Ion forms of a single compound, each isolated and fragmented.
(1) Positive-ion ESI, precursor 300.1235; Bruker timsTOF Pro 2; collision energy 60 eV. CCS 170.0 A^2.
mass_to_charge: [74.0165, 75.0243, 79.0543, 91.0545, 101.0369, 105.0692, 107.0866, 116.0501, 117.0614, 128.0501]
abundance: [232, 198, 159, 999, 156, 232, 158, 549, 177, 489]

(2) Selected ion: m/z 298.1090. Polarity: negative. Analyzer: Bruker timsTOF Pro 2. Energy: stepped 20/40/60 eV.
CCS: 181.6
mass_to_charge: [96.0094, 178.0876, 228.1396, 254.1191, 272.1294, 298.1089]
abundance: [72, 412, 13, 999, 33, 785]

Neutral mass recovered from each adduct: 299.1162 from 300.1235 as [M+H]+; 299.1163 from 298.1090 as [M-H]-.
Question: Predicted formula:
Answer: C17H17NO4
Question: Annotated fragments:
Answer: from the [M-H]- precursor, 254.1191 C16H16NO2-, 178.0876 C10H12NO2-, 96.0094 C4H2NO2-
Question: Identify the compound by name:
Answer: 4-(4,6-dimethyl-1,3-dioxo-2,3,3a,4,7,7a-hexahydro-1H-isoindol-2-yl)benzoic acid
Question: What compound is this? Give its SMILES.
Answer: CC1=CC(C)C2C(=O)N(c3ccc(C(=O)O)cc3)C(=O)C2C1
